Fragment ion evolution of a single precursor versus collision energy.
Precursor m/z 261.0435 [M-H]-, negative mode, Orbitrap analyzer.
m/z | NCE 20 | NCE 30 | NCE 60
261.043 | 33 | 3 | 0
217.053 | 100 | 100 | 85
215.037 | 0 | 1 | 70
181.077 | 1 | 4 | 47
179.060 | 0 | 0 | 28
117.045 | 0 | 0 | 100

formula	C13H11ClN2O2
smiles	Cc1c(Cl)cccc1Nc1ncccc1C(=O)O
name	Clonixin
